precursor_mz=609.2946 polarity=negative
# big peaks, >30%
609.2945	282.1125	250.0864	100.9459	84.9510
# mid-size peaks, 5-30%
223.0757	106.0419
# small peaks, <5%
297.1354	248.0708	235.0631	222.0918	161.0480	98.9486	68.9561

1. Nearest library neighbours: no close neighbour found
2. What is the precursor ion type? [M-H]-
3. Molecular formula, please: C37H42N2O6
4. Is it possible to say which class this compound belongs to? Benzylisoquinolines
5. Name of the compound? Liensinine
6. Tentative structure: COc1cc2c(cc1OC)C(Cc1ccc(O)c(Oc3cc4c(cc3OC)CCN(C)C4Cc3ccc(O)cc3)c1)N(C)CC2
7. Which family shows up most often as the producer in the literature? Nelumbonaceae
8. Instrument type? Orbitrap ID-X, MSn scans merged into one pseudo-MS2
9. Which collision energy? merged NCE 20/40/45/60
